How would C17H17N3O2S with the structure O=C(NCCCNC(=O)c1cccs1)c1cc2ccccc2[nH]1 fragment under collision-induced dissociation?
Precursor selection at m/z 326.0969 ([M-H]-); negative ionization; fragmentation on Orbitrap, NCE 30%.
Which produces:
[41.9979,100] = CNO-
[82.9953,30] = C4H3S-
[116.0496,9] = C8H6N-
[159.0551,3] = C9H7N2O-
[199.0860,32] = C12H11N2O-
[242.0916,63] = C13H12N3O2-
[326.0942,19] = C17H16N3O2S-
